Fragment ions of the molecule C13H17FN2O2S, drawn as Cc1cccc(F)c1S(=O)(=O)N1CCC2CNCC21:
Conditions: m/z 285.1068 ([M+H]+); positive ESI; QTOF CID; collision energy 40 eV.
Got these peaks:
109.0453 [100];
173.0072 [66];
96.0812 [58];
82.0656 [55];
80.0503 [41];
94.0656 [32];
137.0515 [27];
268.0813 [19];
95.0729 [17];
83.0297 [12];
285.1078 [12];
68.0501 [11];
111.0923 [9];
79.0546 [8];
157.0125 [6];
125.0415 [6]
Ion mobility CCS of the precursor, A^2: 161.5
